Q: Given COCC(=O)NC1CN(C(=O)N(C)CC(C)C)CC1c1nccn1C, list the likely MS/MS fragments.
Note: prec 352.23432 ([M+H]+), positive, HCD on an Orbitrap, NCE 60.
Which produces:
57.06969 1000, 205.10844 440, 164.08180 369, 121.07584 337, 83.06011 287
176.08183 241, 109.07576 200, 58.02855 194, 265.12973 192, 163.04988 182
193.10838 161, 120.06803 147
